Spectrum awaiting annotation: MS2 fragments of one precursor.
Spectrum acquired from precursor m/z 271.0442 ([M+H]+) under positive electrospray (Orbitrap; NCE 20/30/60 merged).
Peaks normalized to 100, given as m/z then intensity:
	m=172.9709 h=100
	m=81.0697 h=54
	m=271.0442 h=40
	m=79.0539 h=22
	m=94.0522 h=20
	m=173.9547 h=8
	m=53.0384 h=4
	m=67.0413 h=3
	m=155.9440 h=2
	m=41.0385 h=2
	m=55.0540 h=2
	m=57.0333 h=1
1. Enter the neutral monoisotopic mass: 270.0368
2. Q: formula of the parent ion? C11H16BrN2O+
3. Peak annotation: 172.9709 C5H6BrN2+; 94.0522 C5H6N2+; 81.0697 C6H9+; 79.0539 C6H7+; 53.0384 C4H5+
4. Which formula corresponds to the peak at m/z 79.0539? C6H7+
5. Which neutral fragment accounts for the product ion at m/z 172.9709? C6H10O
6. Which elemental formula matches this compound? C11H15BrN2O
7. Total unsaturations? 5
8. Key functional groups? alcohol; aniline nitrogen; pyridine; aryl bromide
9. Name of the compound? (1r,4r)-4-((5-bromopyridin-2-yl)amino)cyclohexanol
10. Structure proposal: C1(Nc2ccc(Br)cn2)CCC(O)CC1
